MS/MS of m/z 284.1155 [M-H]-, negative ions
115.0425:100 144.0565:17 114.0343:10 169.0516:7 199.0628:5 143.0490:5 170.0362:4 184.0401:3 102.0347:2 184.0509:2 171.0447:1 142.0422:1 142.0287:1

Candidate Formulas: C14H15N5O2 (+0.7 ppm), C10H20FNO7 (+1.4 ppm), C9H18F3N5S (-2.5 ppm), C7H20FN7S2 (+7.8 ppm), C12H14F3N5 (+9.3 ppm); 21 CHNOPSFCl formulas within 10 ppm
Formula: C14H15N5O2
Smiles: N1(C(=O)c2cn[nH]c2-c2ccncc2)CCCNC(=O)C1
Instrument: Bruker timsTOF Pro 2
Collision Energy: 60 eV
Ccs: 164.4
